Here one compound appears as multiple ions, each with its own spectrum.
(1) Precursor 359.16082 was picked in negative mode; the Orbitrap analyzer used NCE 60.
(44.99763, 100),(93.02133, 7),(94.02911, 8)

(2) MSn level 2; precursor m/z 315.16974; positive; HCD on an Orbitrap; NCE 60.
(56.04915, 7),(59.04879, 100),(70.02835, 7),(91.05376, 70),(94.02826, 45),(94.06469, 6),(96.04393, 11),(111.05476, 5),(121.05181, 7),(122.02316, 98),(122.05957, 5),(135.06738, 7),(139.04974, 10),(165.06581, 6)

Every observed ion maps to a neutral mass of 314.1626 from 359.16082 as [M+HCOO]-; 314.1625 from 315.16974 as [M+H]+.
1. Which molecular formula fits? C18H22N2O3
2. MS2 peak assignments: from the [M+H]+ precursor, 122.02316 C6H4NO2+; 96.04393 C5H6NO+; 94.02826 C5H4NO+; 91.05376 C7H7+; 59.04879 C3H7O+
3. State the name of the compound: 2-(2-methoxyethoxy)-N-(3-phenylpropyl)isonicotinamide
4. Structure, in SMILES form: COCCOc1cc(C(=O)NCCCc2ccccc2)ccn1
